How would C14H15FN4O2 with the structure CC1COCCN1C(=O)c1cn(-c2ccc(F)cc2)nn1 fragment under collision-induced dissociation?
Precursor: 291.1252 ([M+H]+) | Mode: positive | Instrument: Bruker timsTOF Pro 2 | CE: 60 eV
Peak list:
High, >30%:
95.030, 107.030, 109.046, 122.041, 134.041, 135.048, 164.051
Mid, 5-30%:
75.024, 83.030, 108.037, 133.045, 148.056
Ion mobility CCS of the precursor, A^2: 167.3
